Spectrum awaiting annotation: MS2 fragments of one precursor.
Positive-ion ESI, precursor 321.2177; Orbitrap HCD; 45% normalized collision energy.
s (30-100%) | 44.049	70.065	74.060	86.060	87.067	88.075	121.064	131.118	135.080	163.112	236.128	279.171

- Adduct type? [M+H]+
- Give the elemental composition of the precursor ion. C18H29N2O3+
- Determine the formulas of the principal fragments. 279.171 C15H23N2O3+; 131.118 C6H15N2O+; 87.067 C4H9NO+; 86.060 C4H8NO+; 74.060 C3H8NO+
- Losses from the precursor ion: C3H6 (propene) to 279.171
- Write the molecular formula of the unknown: C18H28N2O3
- Functional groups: amide, alcohol, tertiary amine, benzene ring, piperazine
- Write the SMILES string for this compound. C1CN(C(=O)COc2cc(C)ccc2C(C)C)CCN1CCO
